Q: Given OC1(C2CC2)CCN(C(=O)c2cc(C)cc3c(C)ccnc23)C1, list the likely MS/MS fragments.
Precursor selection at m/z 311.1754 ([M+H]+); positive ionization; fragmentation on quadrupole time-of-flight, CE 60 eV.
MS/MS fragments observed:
105.0697 3
116.0497 10
127.0545 21
128.0622 44
129.0702 52
140.0498 3
141.0578 25
154.0656 30
155.0725 16
156.0813 100
184.0761 28
Ion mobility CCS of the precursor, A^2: 176.7
